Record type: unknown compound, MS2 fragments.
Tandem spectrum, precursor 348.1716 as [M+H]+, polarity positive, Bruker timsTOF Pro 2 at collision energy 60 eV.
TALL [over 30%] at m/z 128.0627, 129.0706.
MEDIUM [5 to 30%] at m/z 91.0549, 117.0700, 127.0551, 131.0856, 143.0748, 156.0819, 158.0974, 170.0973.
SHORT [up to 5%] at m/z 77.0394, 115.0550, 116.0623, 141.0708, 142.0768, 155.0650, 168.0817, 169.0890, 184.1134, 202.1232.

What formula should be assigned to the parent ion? C21H22N3O2+. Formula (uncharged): C21H21N3O2. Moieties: tertiary amine; benzene ring; morpholine. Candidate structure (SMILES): c1ccc(-c2noc(CN3CCOC4(CCc5ccccc54)C3)n2)cc1.
